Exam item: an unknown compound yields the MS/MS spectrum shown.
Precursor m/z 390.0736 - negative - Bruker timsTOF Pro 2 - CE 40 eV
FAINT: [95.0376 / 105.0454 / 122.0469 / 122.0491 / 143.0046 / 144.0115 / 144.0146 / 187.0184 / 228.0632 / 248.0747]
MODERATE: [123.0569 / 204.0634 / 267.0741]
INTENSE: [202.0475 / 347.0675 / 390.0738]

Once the [M-H]- adduct is accounted for, M = 390.0736 + 1.0073 = 391.0809 Da.
169 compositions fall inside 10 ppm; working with C18H15F2N3O3S (+1.7 ppm; RDBE 12).
Product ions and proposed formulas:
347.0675 C17H13F2N2O2S-, loss of isocyanic acid (CHNO)
204.0634 C12H8F2N-, loss of C6H6N2O3S
202.0475 C12H6F2N-, loss of C6H8N2O3S
187.0184 C6H7N2O3S-, loss of C12H7F2N
123.0569 C6H7N2O-, loss of C12H7F2NO2S
Likely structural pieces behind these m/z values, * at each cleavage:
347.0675 *c1cc(S(=O)(=O)Nc2ccc(F)cc2-c2ccc(F)cc2)cn1C
204.0634 *Nc1ccc(F)cc1-c1ccc(F)cc1
202.0475 *Nc1ccc(F)cc1-c1ccc(F)cc1
187.0184 *S(=O)(=O)c1cc(C(N)=O)n(C)c1
So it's Cn1cc(S(=O)(=O)Nc2ccc(F)cc2-c2ccc(F)cc2)cc1C(N)=O, which fits C18H15F2N3O3S.
